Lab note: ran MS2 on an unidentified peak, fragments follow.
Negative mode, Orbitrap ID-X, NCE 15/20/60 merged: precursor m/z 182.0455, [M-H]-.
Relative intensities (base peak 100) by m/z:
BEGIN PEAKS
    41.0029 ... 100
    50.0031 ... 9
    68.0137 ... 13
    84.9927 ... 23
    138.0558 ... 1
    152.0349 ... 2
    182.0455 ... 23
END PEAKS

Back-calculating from [M-H]-, 182.0455 + 1.0073 yields a neutral mass of 183.0528 Da.
Filtering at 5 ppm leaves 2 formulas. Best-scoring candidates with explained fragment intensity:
C6H11F2NOS -0.9 ppm, 93%
C8H9NO4 -2.1 ppm, 100%
The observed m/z 138.0558 matches C7H8NO2-, which is contained in C8H9NO4 and absent from C6H11F2NOS.
Fragment-based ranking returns C8H9NO4; error = -2.1 ppm, RDBE = 5.
Fragment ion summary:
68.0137 C3H2NO-, loss of C5H6O3
50.0031 C3N-, loss of C5H8O4
41.0029 C2HO-, loss of C6H7NO3
Fragments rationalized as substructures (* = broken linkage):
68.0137 *c1conc1*
Final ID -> CC1(c2nocc2C(=O)O)COC1 | C8H9NO4
